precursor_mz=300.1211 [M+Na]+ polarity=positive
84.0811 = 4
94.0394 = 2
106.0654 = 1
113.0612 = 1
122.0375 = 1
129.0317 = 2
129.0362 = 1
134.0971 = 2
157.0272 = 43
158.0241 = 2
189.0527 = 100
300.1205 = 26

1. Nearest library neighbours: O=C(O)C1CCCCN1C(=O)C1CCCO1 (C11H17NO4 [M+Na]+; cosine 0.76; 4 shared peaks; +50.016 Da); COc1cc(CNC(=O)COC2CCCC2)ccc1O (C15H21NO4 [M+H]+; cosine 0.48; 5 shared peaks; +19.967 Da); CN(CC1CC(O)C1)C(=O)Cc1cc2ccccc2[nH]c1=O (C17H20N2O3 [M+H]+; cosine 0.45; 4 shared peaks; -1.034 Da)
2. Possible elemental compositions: C15H19NO4 (+1.7 ppm), C13H21F2NOS (+2.5 ppm), C10H20ClN5O2 (+4.8 ppm); 15 CHNOPSFCl formulas within 10 ppm
3. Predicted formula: C15H19NO4
4. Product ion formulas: 189.0527 C9H10NaO3+, 157.0272 C8H6NaO2+, 84.0811 C5H10N+
5. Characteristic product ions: 84.0811 = tetrahydropyridinium (piperidine type)
6. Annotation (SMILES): COC(C(=O)N1CCCCC1C(=O)O)c1ccccc1
7. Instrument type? Bruker timsTOF Pro 2
8. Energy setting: stepped 20/40/60 eV
9. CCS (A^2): 171.9
